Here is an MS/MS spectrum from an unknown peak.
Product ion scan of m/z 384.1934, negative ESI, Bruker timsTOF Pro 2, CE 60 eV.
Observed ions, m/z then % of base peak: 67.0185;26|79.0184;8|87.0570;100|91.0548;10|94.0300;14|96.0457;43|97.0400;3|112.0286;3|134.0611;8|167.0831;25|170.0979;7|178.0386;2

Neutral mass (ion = [M-H]-): 384.1934 + 1.0073 = 385.2007 Da.
Exam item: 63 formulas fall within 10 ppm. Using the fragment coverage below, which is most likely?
C14H27N9O2S -0.4 ppm, 100%
C21H27N3O4 +1.4 ppm, 100%
C18H28FN3O5 -1.6 ppm, 100%
C16H28ClN7O2 +3.6 ppm, 100%
Candidate C21H27N3O4 preferred (+1.4 ppm, RDBE 10); candidates such as C14H27N9O2S achieve the same coverage only with more heteroatom kinds.
Breaking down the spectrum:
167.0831 C8H11N2O2-, loss of C13H15NO2
96.0457 C5H6NO-, loss of C16H20N2O3
94.0300 C5H4NO-, loss of C16H22N2O3
87.0570 C3H7N2O-, loss of C18H19NO3
67.0185 C4H3O-, loss of C17H23N3O3
Here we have N-({[(furan-2-yl)methyl]carbamoyl}methyl)-N,3-dimethyl-2-[(2-methylphenyl)formamido]butanamide, C21H27N3O4, whose SMILES is Cc1ccccc1C(=O)NC(C(=O)N(C)CC(=O)NCc1ccco1)C(C)C.
This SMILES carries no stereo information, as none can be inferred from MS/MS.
